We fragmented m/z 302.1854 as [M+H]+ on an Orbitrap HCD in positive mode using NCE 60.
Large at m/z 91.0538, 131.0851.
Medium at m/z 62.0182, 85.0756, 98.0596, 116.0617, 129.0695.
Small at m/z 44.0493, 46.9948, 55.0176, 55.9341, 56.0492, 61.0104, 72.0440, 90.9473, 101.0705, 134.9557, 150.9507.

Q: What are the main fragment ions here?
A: 131.0851 C10H11+, 91.0538 C7H7+, 85.0756 C4H9N2+
Q: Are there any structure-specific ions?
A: 91.0538 = benzyl/tropylium
Q: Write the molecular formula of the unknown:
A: C17H23N3O2
Q: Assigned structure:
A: O=C1CCN(CC(=O)NC2CCCc3ccccc32)CCN1
